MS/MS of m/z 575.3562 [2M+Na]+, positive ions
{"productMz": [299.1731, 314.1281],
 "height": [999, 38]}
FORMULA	C16H24N2O2
INSTRUMENT	Bruker timsTOF Pro 2
COLLISION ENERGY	20 eV
CCS	240.6
